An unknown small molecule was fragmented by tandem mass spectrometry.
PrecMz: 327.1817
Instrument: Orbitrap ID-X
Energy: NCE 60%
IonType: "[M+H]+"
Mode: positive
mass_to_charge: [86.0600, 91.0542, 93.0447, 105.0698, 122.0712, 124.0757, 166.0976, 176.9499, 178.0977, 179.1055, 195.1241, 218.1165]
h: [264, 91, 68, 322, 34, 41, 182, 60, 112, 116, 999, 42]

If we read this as [M+H]+, the neutral should be 327.1817 - 1.0073 = 326.1744 Da.
16 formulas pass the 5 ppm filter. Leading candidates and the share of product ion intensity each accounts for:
C18H22N4O2 +0.5 ppm, 97%
C18H30OS2 +1.9 ppm, 62%
C15H23FN4O3 -3.1 ppm, 97%
C13H23ClN8 +3.1 ppm, 84%
Result: C18H22N4O2 (+0.5 ppm, RDBE 10). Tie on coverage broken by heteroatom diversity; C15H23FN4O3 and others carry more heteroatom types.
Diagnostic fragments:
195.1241 C9H15N4O+, loss of C9H8O
178.0977 C9H12N3O+, loss of C9H11NO
166.0976 C8H12N3O+, loss of C10H11NO
105.0698 C8H9+, loss of C10H14N4O2
93.0447 C5H5N2+, loss of C13H18N2O2
91.0542 C7H7+, loss of C11H16N4O2; benzyl/tropylium
86.0600 C4H8NO+, loss of C14H15N3O
Explained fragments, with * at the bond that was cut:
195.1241 *NCc1nccc(N2CCOCC2)n1
178.0977 *Cc1nccc(N2CCOCC2)n1
166.0976 *c1nccc(N2CCOCC2)n1
105.0698 *CCc1ccccc1
Final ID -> c1cccc(CCC(=O)NCc2nccc(N3CCOCC3)n2)c1 | C18H22N4O2
